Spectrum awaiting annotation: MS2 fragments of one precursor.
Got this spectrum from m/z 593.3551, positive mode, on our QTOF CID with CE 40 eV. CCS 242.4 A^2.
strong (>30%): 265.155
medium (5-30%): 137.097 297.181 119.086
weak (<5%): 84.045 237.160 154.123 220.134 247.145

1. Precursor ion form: [2M+H]+
2. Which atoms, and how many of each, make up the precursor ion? C30H49N4O8+
3. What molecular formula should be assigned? C15H24N2O4
4. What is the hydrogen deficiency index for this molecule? 5
5. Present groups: ester; lactam; methoxy
6. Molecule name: methyl 3-[(2R)-6-(cyclopentylmethyl)-3,7-dioxo-1,4-diazepan-2-yl]propanoate
7. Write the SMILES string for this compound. COC(=O)CCC1NC(=O)C(CC2CCCC2)CNC1=O
